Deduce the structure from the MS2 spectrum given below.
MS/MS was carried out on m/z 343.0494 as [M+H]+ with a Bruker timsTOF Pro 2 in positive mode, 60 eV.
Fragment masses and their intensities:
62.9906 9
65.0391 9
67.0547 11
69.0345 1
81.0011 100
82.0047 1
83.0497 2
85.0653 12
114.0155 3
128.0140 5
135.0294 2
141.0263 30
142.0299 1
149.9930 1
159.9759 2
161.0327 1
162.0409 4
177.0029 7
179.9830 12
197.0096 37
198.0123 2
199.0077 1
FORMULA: C12H14ClF3N2O2S
SMILES: CC(Nc1ncc(C(F)(F)F)cc1Cl)C1(S(C)(=O)=O)CC1
